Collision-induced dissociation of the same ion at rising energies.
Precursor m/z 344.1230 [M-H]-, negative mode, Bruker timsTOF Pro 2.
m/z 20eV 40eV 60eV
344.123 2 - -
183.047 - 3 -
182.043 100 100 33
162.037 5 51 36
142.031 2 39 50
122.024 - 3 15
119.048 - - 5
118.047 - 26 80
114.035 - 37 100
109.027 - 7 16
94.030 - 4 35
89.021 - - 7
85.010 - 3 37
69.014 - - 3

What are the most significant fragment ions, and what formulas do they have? 182.043 C6H7F3NO2-, 162.037 C6H6F2NO2-, 142.031 C6H5FNO2-, 122.024 C6H4NO2-, 118.047 C5H6F2N-, 109.027 C4H4F3-, 94.030 C5H4NO-
Formula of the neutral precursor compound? C15H18F3N3O3
Connectivity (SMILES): n1cc(CNC(=O)N2CC(C(=O)O)C(C(F)(F)F)C2)c(C)cc1C
Proposed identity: (3S,4S)-1-{[(4,6-dimethylpyridin-3-yl)methyl]carbamoyl}-4-(trifluoromethyl)pyrrolidine-3-carboxylic acid
